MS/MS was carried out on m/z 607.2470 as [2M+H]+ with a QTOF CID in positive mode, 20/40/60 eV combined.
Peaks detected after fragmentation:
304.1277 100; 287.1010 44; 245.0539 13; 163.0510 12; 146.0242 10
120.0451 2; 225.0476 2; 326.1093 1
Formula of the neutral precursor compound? C13H16F3N3O2
functional_groups: amide; urea; benzene ring; trifluoromethyl
Predicted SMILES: CCCN(CC(F)(F)F)C(=O)c1cccc(NC(N)=O)c1
